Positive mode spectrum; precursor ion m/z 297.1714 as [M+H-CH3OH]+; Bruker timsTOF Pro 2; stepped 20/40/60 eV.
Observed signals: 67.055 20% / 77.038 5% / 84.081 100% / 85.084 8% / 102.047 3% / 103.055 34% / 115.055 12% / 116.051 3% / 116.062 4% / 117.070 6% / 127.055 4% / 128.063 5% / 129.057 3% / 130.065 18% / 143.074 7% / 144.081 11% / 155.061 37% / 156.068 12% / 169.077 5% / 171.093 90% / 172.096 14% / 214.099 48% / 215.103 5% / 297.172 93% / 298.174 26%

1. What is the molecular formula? C18H24N4O2
2. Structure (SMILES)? COC1(CNC(=O)NCc2cccc(-c3cnn(C)c3)c2)CCC1
